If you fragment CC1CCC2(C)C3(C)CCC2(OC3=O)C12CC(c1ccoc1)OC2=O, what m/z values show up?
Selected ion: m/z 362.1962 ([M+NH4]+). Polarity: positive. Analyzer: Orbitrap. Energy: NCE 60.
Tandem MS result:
ions = {67.0539: 0.15, 93.0695: 0.94, 95.0489: 0.15, 105.0696: 0.24, 109.1008: 0.22, 121.1009: 1.00, 159.1167: 0.44, 253.1584: 0.17}
